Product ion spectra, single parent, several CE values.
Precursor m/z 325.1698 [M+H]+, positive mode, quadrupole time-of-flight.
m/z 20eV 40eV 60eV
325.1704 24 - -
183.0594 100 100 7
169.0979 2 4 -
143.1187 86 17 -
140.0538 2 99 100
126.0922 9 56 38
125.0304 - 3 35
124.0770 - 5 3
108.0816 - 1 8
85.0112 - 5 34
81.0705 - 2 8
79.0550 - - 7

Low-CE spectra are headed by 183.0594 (C8H11N2OS+); high-CE spectra are headed by 140.0538 (C7H10NS+).
- what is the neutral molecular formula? C15H24N4O2S
- Identify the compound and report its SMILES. CCc1nc(CCNC(=O)N2CCCC(CC(N)=O)C2)cs1
